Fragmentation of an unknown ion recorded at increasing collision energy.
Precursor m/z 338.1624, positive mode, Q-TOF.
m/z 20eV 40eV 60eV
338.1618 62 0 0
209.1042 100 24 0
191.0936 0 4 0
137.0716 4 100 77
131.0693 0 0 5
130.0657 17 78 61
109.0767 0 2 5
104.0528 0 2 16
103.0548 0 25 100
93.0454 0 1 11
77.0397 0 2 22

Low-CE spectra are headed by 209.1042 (C9H13N4O2+); high-CE spectra are headed by 103.0548 (C8H7+).
Which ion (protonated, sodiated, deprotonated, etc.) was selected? [M+H]+. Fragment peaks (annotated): 209.1042 C9H13N4O2+; 130.0657 C9H8N+; 103.0548 C8H7+; 77.0397 C6H5+. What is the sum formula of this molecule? C18H19N5O2. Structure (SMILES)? c1(N2CCOCC2)cc(C(=O)NC(C)c2ccc(C#N)cc2)ncn1.
